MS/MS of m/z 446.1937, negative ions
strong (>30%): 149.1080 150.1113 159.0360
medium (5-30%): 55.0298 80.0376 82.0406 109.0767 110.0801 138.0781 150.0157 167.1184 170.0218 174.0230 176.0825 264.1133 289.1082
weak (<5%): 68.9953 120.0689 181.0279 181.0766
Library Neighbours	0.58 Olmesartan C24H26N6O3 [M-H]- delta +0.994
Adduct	[M-H]-
Candidate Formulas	C23H28ClF2N5 (+1.9 ppm), C21H24F3N7O (+3.4 ppm), C12H27F6N7O4 (-4.2 ppm), C13H28F3N9O3S (+4.9 ppm); 76 CHNOPSFCl formulas within 5 ppm
Formula	C21H24F3N7O
Groups	amide; nitrile; benzene ring; trifluoromethyl
Smiles	CNc1nc(C)nc(NC2CCCC(C(=O)NCc3ccc(C#N)cc3C(F)(F)F)C2)n1
Instrument	Orbitrap ID-X
Collision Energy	NCE 60%
